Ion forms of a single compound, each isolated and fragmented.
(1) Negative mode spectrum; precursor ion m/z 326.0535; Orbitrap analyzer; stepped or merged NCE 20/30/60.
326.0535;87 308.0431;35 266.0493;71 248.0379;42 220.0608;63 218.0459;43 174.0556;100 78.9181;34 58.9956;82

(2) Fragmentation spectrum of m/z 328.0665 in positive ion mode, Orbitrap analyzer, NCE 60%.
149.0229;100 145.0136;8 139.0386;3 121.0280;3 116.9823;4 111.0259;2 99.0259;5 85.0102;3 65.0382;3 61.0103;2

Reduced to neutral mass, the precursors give 327.0608 from 326.0535 as [M-H]-, 327.0592 from 328.0665 as [M+H]+.
1. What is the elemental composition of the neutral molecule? C14H17NO4S2
2. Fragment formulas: from the [M+H]+ precursor, 149.0229 C8H5O3+, 145.0136 C6H9S2+, 116.9823 C4H5S2+, 99.0259 C5H7S+, 85.0102 C4H5S+
3. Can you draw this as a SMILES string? c1c(C(=O)NCC2(O)CSCCSC2)ccc2c1OCO2
